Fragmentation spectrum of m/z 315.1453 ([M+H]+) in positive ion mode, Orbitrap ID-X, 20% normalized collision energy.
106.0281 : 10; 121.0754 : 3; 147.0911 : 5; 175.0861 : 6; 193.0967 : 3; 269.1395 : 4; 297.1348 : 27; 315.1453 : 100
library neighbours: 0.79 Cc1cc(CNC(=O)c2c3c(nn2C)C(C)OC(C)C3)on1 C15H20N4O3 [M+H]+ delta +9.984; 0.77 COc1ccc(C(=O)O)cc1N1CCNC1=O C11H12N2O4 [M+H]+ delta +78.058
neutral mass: 314.1379
candidate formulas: C16H18N4O3 (+0.4 ppm), C8H20ClFN8O2 (-0.5 ppm), C13H19FN4O4 (-3.2 ppm); 21 CHNOPSFCl formulas within 5 ppm
formula: C16H18N4O3
fragments: 297.1348 C16H17N4O2+; 175.0861 C10H11N2O+; 106.0281 C6H4NO+
neutral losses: H2O (water) to 297.1348
groups: carboxylic acid; amide; pyridine; piperidine; pyrazole
smiles: C(=O)(O)C1CC(c2cnn(C)c2)CN(C(=O)c2ccncc2)C1
